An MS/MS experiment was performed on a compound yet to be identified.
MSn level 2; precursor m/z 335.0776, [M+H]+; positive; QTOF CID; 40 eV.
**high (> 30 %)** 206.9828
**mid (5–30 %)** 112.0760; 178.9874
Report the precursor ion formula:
C14H15ClF3N2O2+
Note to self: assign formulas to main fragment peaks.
206.9828 C8H3ClF3O+; 178.9874 C7H3ClF3+; 112.0760 C6H10NO+
Precursor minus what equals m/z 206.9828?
C6H12N2O
Composition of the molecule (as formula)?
C14H14ClF3N2O2
Note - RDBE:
7
Proposed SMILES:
c1cc(C(=O)NCC2(C)CCC(=O)N2)cc(C(F)(F)F)c1Cl
